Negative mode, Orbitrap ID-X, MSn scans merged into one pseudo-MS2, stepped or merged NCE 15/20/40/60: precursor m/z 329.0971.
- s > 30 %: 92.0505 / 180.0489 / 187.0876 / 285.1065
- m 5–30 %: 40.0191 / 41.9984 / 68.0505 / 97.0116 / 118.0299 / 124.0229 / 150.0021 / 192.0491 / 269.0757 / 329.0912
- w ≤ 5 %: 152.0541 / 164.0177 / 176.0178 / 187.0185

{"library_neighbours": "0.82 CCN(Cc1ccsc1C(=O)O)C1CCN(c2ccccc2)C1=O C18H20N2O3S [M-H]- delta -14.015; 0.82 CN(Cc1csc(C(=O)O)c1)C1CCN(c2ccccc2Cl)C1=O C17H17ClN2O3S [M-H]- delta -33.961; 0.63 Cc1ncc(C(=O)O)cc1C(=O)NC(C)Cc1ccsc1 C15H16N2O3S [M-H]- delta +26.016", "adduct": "[M-H]-", "formula": "C17H18N2O3S", "fragments": "285.1065 C16H17N2OS-, 187.0876 C11H11N2O-, 180.0489 C9H10NOS-", "name": "3-{[methyl(2-oxo-1-phenylpyrrolidin-3-yl)amino]methyl}thiophene-2-carboxylic acid", "smiles": "CN(Cc1ccsc1C(=O)O)C1CCN(c2ccccc2)C1=O"}
